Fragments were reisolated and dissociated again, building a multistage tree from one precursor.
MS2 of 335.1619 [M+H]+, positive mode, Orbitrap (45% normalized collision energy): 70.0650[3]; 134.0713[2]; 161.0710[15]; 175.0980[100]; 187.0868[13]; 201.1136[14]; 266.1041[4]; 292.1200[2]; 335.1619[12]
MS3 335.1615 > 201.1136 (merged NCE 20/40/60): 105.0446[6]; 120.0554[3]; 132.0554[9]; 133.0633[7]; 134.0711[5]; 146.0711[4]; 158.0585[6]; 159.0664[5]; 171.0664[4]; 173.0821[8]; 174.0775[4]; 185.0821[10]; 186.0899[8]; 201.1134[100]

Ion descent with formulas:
C18H19N6O+ -(C7H6N2O)-> C11H13N4+
FORMULA: C18H18N6O
SMILES: Cn1c(N2CCN(c3nc4ccccc4o3)CC2)nc2cccnc21
NAME: 2-(4-{3-methyl-3H-imidazo[4,5-b]pyridin-2-yl}piperazin-1-yl)-1,3-benzoxazole
